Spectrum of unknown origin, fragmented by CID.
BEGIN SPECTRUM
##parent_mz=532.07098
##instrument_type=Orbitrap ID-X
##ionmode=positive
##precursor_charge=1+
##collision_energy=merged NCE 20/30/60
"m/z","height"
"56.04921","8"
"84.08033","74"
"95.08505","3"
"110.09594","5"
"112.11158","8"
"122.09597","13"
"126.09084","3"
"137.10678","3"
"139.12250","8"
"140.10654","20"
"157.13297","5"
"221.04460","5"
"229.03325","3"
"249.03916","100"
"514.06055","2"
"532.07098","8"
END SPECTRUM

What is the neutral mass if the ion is [M+H]+? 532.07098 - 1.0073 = 531.0637 Da.
Elemental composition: C21H21F3IN3O2, +1.2 ppm, RDBE 11.
Observed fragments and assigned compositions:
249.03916 C13H6F3NO+, loss of C8H16IN2O
140.10654 C8H14NO+, loss of C13H8F3IN2O
139.12250 C8H15N2+, loss of C13H7F3INO2
122.09597 C8H12N+, loss of C13H10F3IN2O2
112.11158 C7H14N+, loss of C14H8F3IN2O2
84.08033 C5H10N+, loss of C16H12F3IN2O2; tetrahydropyridinium (piperidine type)
56.04921 C3H6N+, loss of C18H16F3IN2O2
The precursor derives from Cobimetinib (C21H21F3IN3O2), SMILES O=C(c1ccc(F)c(F)c1Nc1ccc(I)cc1F)N1CC(O)(C2CCCCN2)C1.
Can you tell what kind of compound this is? Benzenoids > Benzene and substituted derivatives > Benzoic acids and derivatives
